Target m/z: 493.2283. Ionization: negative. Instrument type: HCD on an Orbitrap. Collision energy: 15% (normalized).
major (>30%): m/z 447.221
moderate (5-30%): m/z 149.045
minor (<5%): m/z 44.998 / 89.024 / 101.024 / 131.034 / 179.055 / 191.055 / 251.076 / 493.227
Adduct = [M+HCOO]-
Neutral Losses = CH2O2 (formic acid from the adduct) to 447.221
Formula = C21H36O10
Smiles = OC1C(O)C(COC2OCC(O)(CO)C2O)OC(OCC=C(C)CCC=C(C)C)C1O
Main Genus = Hypoxis
